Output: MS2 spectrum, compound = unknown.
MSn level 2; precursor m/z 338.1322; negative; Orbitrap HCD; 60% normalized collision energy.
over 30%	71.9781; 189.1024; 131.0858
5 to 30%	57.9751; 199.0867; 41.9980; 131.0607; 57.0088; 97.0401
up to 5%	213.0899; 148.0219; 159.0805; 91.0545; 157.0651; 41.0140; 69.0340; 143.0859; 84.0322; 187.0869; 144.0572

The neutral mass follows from [M-H]- as 338.1322 + 1.0073 = 339.1395 Da.
Filtering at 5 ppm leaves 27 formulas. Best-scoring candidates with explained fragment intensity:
C9H19F2N9OS -1.9 ppm, 100%
C19H21N3OS -3.1 ppm, 100%
C11H23ClFN7S -4.0 ppm, 81%
Rather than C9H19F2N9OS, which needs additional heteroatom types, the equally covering C19H21N3OS is selected (-3.1 ppm, RDBE 11).
So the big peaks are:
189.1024 C11H13N2O-, loss of C8H7NS
148.0219 C8H6NS-, loss of C11H14N2O
131.0858 C10H11-, loss of C9H9N3OS
97.0401 C4H5N2O-, loss of C15H15NS
71.9781 CN2S-, loss of C18H20NO
57.9751 CNS-, loss of C18H20N2O
57.0088 CHN2O-, loss of C18H19NS
41.9980 CNO-, loss of C18H20N2S; cyanate
Structural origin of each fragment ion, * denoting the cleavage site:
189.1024 *NNC(=O)C1CC1c1ccc(C)cc1
148.0219 *C(=S)NCc1ccccc1
131.0858 *C1CC1c1ccc(C)cc1
97.0401 *NNC(=O)C1CC1*
Correct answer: Cc1ccc(C2CC2C(=O)NNC(=S)NCc2ccccc2)cc1 with formula C19H21N3OS
Chiral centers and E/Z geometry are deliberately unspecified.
